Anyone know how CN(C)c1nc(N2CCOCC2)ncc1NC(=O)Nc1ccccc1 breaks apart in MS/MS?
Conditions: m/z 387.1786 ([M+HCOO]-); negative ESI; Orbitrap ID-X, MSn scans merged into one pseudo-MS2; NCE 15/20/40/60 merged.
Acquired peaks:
# m/z  I(rel)  Ion
44.9977  37
92.0501  993  C6H6N-
138.0547  32
147.0551  37  C6H5N5-
153.0780  768
162.0783  128  C7H8N5-
175.0862  28  C8H9N5-
176.0938  61  C8H10N5-
190.1094  28  C9H12N5-
194.1409  37  C9H16N5-
222.1360  407  C10H16N5O-
341.1729  999  C17H21N6O2-
